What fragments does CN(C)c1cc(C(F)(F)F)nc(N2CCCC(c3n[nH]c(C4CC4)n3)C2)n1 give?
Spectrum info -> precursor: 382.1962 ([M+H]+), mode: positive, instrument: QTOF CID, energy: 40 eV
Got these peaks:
peak_mz = np.array([92.049, 109.076, 148.087, 161.095, 162.103, 164.119, 174.103, 176.119, 178.131, 207.086, 219.085, 233.101, 259.117, 273.133, 380.180, 382.196])
i = np.array([3, 4, 4, 4, 2, 5, 2, 100, 3, 19, 13, 4, 7, 21, 5, 42])
ion = ["", "", "C8H10N3+", "", "C9H12N3+", "C9H14N3+", "C10H12N3+", "C10H14N3+", "", "C7H10F3N4+", "C8H10F3N4+", "C9H12F3N4+", "C11H14F3N4+", "C12H16F3N4+", "", "C17H23F3N7+"]
Collision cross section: 184.7
